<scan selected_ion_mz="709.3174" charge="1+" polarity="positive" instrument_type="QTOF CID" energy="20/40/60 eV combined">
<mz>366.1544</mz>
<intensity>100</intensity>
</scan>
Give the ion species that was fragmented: [2M+Na]+
Formula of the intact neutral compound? C17H21N5O3
